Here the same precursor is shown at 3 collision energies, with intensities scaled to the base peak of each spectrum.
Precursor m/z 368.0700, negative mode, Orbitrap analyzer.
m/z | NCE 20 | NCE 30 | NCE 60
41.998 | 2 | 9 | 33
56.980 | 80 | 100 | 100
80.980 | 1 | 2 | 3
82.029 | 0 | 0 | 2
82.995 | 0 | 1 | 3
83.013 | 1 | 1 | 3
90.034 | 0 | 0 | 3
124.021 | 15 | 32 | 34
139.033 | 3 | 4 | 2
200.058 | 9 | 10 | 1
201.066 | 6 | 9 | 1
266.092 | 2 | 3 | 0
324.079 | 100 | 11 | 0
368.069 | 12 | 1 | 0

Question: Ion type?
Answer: [M-H]-
Question: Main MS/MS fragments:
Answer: 324.079 C17H14N3O2S-; 200.058 C11H8N2O2-; 41.998 CNO-
Question: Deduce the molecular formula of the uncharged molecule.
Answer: C18H15N3O4S
Question: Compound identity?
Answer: 5-{N-[(5-methyl-3-phenyl-4-isoxazolyl)carbonyl]ethanehydrazonoyl}-2-thiophenecarboxylic acid
Question: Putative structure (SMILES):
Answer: CC(=NNC(=O)c1c(-c2ccccc2)noc1C)c1ccc(C(=O)O)s1
